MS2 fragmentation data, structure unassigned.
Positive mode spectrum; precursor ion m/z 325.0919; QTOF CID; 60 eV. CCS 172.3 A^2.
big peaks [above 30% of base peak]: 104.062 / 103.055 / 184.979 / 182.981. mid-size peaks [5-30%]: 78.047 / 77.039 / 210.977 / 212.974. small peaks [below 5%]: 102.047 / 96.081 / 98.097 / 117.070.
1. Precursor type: [M+H]+
2. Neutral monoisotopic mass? 324.0837
3. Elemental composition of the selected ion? C15H22BrN2O+
4. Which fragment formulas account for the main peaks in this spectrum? 210.977 C9H8BrO+; 182.981 C8H8Br+; 104.062 C8H8+; 103.055 C8H7+; 77.039 C6H5+
5. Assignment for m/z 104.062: C8H8+
6. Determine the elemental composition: C15H21BrN2O
7. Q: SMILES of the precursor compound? Cc1cc(C(=O)NCC2CCN(C)C2)c(C)cc1Br
